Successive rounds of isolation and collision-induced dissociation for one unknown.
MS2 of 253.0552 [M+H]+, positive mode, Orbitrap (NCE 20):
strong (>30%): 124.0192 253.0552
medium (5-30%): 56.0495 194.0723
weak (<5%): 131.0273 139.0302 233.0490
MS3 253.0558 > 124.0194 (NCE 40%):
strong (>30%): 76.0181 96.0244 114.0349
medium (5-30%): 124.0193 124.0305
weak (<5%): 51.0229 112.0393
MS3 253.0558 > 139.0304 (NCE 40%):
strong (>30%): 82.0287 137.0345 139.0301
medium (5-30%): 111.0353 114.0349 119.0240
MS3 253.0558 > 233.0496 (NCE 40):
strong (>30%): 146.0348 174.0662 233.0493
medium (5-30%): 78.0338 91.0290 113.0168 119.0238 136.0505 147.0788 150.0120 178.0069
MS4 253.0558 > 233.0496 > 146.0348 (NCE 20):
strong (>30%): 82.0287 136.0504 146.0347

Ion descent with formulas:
C10H10FN4OS+ -(C4H7N3S)-> C6H3FNO+
C10H10FN4OS+ -(C4H6N2S)-> C6H4FN2O+
C10H10FN4OS+ -(FH)-> C10H9N4OS+
Candidate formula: C10H9FN4OS. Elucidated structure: CCc1nnc(NC(=O)c2ccc(F)nc2)s1. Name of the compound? N-(5-Ethyl-1,3,4-thiadiazol-2-yl)-6-fluoropyridine-3-carboxamide.
